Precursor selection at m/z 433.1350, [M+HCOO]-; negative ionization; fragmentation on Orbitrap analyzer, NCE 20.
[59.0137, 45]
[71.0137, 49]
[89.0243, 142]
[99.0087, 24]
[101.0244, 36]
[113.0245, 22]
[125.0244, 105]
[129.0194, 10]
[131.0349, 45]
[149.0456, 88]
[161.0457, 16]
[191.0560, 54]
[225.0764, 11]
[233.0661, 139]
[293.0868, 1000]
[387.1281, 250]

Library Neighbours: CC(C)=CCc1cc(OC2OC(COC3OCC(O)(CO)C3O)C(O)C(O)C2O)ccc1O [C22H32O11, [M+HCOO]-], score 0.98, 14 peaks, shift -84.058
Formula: C17H24O10
Diagnostic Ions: 59.0137 = acetate or sugar cross-ring ion
Smiles: OC1C(OCC2OC(Oc3ccccc3)C(O)C(O)C2O)OCC1(O)CO
